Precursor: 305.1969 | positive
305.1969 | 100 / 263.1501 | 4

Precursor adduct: [M+H]+
Give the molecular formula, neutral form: C16H24N4O2
Resolved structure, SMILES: CCCn1c(=O)c2[nH]c(C3CCCC3)nc2n(CCC)c1=O
MS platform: Orbitrap ID-X
Which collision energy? NCE 20%
